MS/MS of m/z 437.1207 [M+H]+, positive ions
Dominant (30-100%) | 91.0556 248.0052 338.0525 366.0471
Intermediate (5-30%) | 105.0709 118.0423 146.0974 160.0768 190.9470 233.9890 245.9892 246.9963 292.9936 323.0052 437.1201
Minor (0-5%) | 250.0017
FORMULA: C22H23Cl2FN2O2
FRAGMENTS: 366.0471 C18H15Cl2FNO2+, 338.0525 C17H15Cl2FNO+, 248.0052 C10H9Cl2FNO+
RDBE: 11
SMILES: c1cc(C(=O)N2CCOC(c3cc(F)c(Cl)cc3Cl)C2)ccc1CN1CCCC1
INSTRUMENT: Bruker timsTOF Pro 2
COLLISION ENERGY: 40 eV
CCS: 208.6
